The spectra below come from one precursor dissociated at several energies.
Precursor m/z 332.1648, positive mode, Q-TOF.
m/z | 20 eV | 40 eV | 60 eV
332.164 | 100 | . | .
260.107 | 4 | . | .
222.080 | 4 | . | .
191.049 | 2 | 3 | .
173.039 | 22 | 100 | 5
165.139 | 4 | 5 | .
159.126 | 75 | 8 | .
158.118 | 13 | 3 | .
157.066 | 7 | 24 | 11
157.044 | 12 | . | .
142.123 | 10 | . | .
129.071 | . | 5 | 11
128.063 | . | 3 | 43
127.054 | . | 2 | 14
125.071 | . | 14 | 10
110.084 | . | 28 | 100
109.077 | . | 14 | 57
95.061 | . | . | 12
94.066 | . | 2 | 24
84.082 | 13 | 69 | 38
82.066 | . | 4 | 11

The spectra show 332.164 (C14H26N3O4S+) as the strongest signal at low energy, with 110.084 (C6H10N2+) taking its place at high energy.
{"adduct": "[M+H]+", "fragments": "159.126 C8H17NO2+; 158.118 C8H16NO2+; 157.044 C6H9N2OS+; 142.123 C8H16NO+; 110.084 C6H10N2+; 109.077 C6H9N2+; 95.061 C5H7N2+; 94.066 C6H8N+", "formula": "C14H25N3O4S", "smiles": "COCC1CN(S(=O)(=O)c2c(C)nn(C)c2C)CC(C)(C)O1"}
